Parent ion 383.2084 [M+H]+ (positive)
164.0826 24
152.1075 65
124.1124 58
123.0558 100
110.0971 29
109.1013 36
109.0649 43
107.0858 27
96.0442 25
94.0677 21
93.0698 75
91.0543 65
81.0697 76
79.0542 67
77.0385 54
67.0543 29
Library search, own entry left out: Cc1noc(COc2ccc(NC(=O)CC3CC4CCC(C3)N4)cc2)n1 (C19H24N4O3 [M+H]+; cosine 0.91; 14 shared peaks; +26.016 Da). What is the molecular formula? C21H26N4O3. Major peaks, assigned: 123.0558 C6H7N2O+; 93.0698 C7H9+; 91.0543 C7H7+; 81.0697 C6H9+; 79.0542 C6H7+. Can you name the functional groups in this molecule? amide, secondary amine, benzene ring, piperidine, pyrrolidine. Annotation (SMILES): O=C(CC1CC2CCC(C1)N2)Nc1ccc(OCc2noc(C3CC3)n2)cc1. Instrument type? Bruker timsTOF Pro 2. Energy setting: 60 eV. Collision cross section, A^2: 208.9.
